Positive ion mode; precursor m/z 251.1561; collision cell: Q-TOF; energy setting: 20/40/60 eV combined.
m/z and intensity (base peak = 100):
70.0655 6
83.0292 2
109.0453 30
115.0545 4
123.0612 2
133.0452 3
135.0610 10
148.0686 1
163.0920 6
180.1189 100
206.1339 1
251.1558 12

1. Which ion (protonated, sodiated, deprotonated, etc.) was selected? [M+H]+
2. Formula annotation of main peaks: 180.1189 C11H15FN+; 163.0920 C11H12F+; 135.0610 C9H8F+; 109.0453 C7H6F+; 70.0655 C4H8N+
3. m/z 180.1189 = C11H15FN+
4. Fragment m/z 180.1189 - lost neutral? C3H5NO
5. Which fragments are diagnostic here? 109.0453 = fluorobenzyl; 70.0655 = pyrrolinium (proline/pyrrolidine immonium)
6. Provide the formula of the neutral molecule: C14H19FN2O
7. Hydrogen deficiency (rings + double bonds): 6
8. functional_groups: amide, primary amine, benzene ring, pyrrolidine, aryl fluoride
9. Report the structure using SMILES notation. Fc1cccc(CC2CCCN2C(=O)C(C)N)c1
